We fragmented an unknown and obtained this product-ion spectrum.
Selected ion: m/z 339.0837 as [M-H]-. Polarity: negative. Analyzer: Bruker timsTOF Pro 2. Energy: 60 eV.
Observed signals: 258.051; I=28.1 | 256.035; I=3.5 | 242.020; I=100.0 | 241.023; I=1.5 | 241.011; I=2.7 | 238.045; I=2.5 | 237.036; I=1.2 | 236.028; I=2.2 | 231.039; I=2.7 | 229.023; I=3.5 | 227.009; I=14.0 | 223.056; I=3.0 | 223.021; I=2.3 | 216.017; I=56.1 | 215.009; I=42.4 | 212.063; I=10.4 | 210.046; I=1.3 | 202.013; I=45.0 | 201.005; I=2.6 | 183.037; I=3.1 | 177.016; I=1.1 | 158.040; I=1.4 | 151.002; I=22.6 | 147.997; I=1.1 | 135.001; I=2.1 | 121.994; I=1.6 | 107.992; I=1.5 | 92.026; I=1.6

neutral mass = 340.0906
formula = C16H13FN6S
rdbe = 13
smiles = CN(Cc1nnc[nH]1)c1ncnc2scc(-c3ccc(F)cc3)c12
